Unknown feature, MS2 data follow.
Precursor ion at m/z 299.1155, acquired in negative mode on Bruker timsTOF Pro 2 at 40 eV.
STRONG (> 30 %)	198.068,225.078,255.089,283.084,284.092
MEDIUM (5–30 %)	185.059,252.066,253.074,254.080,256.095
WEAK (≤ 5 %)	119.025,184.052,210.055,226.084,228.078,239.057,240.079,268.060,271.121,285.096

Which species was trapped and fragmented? [M-H]-. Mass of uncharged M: 300.1222. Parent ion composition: C15H15N4O3-. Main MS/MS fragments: 284.092 C14H12N4O3-, 283.084 C14H11N4O3-, 255.089 C13H11N4O2-, 253.074 C13H9N4O2-, 225.078 C12H9N4O-. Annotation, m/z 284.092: C14H12N4O3-. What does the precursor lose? CH3 (a methyl radical) to 284.092, C3H6O2 (C3H6O2 (methyl acetate or propionic acid)) to 225.078. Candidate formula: C15H16N4O3. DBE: 10. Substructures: methoxy; aniline nitrogen; benzene ring; pyrimidine. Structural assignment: c1cc(Nc2cc(C)nc(COC)n2)cc2oc(=O)n(C)c12.
